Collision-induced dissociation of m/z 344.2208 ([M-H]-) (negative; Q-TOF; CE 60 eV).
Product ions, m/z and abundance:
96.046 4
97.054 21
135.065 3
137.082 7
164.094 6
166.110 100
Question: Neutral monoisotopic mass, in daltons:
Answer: 345.2277
Question: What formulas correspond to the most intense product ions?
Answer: 166.110 C7H12N5-; 164.094 C7H10N5-; 137.082 C6H9N4-; 96.046 C5H6NO-
Question: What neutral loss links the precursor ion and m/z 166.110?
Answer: C10H14N2O
Question: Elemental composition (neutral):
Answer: C17H27N7O
Question: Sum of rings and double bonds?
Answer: 8
Question: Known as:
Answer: 3-{1-[5-methyl-1-(pentan-3-yl)-1H-pyrazole-4-carbonyl]piperidin-3-yl}-1H-1,2,4-triazol-5-amine
Question: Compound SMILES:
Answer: CCC(CC)n1ncc(C(=O)N2CCCC(c3n[nH]c(N)n3)C2)c1C
